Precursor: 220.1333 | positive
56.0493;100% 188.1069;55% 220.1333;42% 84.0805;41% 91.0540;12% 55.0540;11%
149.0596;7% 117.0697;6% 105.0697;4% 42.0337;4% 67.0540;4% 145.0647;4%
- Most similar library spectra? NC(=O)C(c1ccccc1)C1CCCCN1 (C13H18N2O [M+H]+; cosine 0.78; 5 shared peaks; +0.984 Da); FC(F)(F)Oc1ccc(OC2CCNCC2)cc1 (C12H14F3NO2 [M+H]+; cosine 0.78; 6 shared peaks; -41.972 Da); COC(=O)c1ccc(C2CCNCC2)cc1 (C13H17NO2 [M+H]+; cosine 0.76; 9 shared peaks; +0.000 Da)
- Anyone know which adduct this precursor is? [M+H]+
- Which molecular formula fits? C13H17NO2
- Molecular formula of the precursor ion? C13H18NO2+
- Structure, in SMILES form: COC(=O)c1cccc(C2CCNCC2)c1
- MS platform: Orbitrap ID-X
- CE: NCE 45%
